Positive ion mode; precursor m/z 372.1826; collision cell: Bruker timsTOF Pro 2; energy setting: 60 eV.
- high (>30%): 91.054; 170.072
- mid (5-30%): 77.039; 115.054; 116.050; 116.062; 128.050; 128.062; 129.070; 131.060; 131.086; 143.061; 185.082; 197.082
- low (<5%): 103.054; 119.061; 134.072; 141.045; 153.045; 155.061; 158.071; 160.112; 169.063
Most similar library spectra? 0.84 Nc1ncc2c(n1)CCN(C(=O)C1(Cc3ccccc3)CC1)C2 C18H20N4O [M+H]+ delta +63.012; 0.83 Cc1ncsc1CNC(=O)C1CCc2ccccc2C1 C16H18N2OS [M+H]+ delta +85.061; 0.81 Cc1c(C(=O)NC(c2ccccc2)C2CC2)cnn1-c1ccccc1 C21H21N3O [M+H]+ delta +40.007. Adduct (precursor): [M+H]+. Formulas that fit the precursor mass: C15H27F2NO7 (-0.6 ppm), C22H21N5O (+1.9 ppm), C14H31ClN3O4P (+3.4 ppm), C19H27F2NO2S (+6.1 ppm); 53 CHNOPSFCl formulas within 10 ppm. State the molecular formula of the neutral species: C22H21N5O. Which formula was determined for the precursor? C22H22N5O+. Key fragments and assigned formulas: 170.072 C10H8N3+; 131.086 C10H11+; 91.054 C7H7+. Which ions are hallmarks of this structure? 91.054 = benzyl/tropylium; 77.039 = phenyl. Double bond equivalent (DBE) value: 15. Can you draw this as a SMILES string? N#Cc1cnn(-c2ccccc2)c1NC(=O)CN1CCC1Cc1ccccc1. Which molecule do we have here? 2-(2-benzylazetidin-1-yl)-N-(4-cyano-1-phenyl-1H-pyrazol-5-yl)acetamide.
